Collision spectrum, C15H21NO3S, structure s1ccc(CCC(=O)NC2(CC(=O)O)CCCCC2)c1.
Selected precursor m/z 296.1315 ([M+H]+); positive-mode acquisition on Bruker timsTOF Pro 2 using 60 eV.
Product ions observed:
(97.0108 100) [C5H5S+]
(111.0265 31) [C6H7S+]
(81.0701 25) [C6H9+]
(79.0544 13) [C6H7+]
(98.0965 13) [C6H12N+]
(95.0859 11) [C7H11+]
(77.0386 8) [C6H5+]
(99.0063 7) [C4H3O3+]
(67.0542 6) [C5H7+]
(139.0215 6) [C7H7OS+]
(113.0222 2) [C5H5O3+]
(123.0812 2) [C8H11O+]
Ion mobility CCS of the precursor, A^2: 162.6
